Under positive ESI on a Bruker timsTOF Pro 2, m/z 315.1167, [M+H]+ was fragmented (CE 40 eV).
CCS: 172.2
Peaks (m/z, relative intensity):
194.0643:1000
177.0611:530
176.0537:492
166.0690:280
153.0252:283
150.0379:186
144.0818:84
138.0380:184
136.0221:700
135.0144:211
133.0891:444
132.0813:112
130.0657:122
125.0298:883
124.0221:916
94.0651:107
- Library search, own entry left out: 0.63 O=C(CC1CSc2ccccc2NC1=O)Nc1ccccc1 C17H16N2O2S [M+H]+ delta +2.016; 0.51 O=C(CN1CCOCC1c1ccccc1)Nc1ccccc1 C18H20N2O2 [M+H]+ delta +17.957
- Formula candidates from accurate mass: C17H18N2O2S (+1.7 ppm), C12H24FO4PS (-7.2 ppm), C9H17ClF2N6O2 (+7.8 ppm); 53 CHNOPSFCl formulas within 10 ppm
- Top-ranked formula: C17H18N2O2S
- Top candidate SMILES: O=C(CN1CCCS(=O)c2ccccc21)Nc1ccccc1
